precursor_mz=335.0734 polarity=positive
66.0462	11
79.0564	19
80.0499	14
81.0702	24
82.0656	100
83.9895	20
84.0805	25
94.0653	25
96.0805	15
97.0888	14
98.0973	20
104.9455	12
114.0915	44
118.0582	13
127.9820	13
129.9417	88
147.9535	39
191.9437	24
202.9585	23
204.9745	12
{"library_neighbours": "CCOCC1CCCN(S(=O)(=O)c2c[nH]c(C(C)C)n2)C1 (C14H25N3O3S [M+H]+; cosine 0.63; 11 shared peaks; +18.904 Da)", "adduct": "[M+H]+", "neutral_mass": "334.0657", "formula": "C12H18N2O5S2", "precursor_ion": "C12H19N2O5S2+", "fragments": "129.9417 C3NOS2+, 114.0915 C6H12NO+, 82.0656 C5H8N+", "rdbe": "5", "smiles": "C(OCC)C1CCCN(S(=O)(=O)c2csnc2C(=O)O)C1", "instrument": "Bruker timsTOF Pro 2", "collision_energy": "60 eV", "ccs": "163.7"}
